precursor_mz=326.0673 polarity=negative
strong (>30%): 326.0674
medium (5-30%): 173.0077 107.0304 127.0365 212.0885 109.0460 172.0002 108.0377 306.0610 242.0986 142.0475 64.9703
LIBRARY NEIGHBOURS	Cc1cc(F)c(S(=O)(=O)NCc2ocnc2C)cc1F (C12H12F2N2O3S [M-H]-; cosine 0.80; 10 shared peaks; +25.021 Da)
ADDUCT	[M-H]-
FORMULA	C15H15F2NO3S
FRAGMENTS	173.0077 C7H6FO2S-; 127.0365 C7H5F2-; 107.0304 C7H4F-
SMILES	Cc1cc(F)c(S(=O)(=O)NCc2cccc(CO)c2)cc1F
INSTRUMENT	Bruker timsTOF Pro 2
COLLISION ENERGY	stepped 20/40/60 eV
CCS	171.5
